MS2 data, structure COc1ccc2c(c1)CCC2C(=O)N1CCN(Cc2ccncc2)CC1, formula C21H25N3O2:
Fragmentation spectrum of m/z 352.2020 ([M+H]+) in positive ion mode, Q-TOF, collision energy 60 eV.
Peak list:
80.0506 / 0.452 (C5H6N+), 85.0773 / 0.054 (C4H9N2+), 91.0549 / 0.680 (C7H7+), 104.0627 / 0.061 (C8H8+), 106.0658 / 0.068 (C7H8N+), 107.0498 / 0.137 (C7H7O+), 115.0548 / 0.231 (C9H7+), 117.0705 / 0.202 (C9H9+), 119.0866 / 0.091 (C9H11+), 131.0496 / 0.081 (C9H7O+)
132.0577 / 0.210, 147.0813 / 1.000 (C10H11O+)
